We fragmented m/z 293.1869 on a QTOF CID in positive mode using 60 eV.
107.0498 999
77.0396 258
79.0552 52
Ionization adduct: [M+H]+. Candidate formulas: C13H25FN2O4 (-0.7 ppm), C16H24N2O3 (+3.2 ppm), C11H22F2N6O (-9.2 ppm); 14 CHNOPSFCl formulas within 10 ppm. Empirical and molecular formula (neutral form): C16H24N2O3. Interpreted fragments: 107.0498 C7H7O+; 79.0552 C6H7+; 77.0396 C6H5+. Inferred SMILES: CCOc1ccc(CN2CCCN(CC(=O)O)CC2)cc1.
